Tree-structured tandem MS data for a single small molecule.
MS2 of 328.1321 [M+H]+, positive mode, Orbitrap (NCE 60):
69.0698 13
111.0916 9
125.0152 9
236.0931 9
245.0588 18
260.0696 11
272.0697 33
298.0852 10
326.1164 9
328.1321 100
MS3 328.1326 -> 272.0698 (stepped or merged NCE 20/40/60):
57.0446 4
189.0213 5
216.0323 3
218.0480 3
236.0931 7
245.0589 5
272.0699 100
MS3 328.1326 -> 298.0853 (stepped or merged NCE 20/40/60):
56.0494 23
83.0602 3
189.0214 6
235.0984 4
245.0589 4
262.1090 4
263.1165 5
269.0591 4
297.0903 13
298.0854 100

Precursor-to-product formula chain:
C17H19ClN5+ -(C4H8)-> C13H11ClN5+
C17H19ClN5+ -(C2H6)-> C15H13ClN5+
FORMULA	C17H18ClN5
SMILES	Cc1cc(Cl)ccc1-n1ncc2c(N3CCCCC3)ncnc21
